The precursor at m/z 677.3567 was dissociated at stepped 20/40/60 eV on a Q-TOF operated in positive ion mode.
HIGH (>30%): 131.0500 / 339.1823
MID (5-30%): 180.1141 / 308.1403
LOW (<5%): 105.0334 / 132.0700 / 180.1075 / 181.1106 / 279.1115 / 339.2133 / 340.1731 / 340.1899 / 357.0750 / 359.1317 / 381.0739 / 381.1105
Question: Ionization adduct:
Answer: [2M+H]+
Question: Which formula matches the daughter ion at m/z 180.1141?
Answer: C9H14N3O+
Question: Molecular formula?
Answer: C19H22N4O2
Question: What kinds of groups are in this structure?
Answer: lactam, secondary amine, benzene ring, furan, pyrazole
Question: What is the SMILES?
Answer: CN1C(=O)CC(CNCc2cc3ccccc3o2)C1c1cnn(C)c1
Question: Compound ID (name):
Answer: (4S,5R)-4-({[(1-benzofuran-2-yl)methyl]amino}methyl)-1-methyl-5-(1-methyl-1H-pyrazol-4-yl)pyrrolidin-2-one
